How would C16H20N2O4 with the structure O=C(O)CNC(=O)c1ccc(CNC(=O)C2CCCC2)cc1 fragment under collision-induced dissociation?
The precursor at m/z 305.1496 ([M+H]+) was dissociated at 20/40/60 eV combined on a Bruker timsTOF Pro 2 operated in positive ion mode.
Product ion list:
- Abundant, > 30 %: 230.118 [C14H16NO2+]
- Less abundant, 5–30 %: 69.070 [C5H9+] / 91.054 [C7H7+] / 118.042 [C8H6O+] / 118.066 [C8H8N+] / 120.081 [C8H10N+] / 134.061 [C8H8NO+]
- Low abundance, ≤ 5 %: 192.065 [C10H10NO3+]
CCS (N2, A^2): 185.6
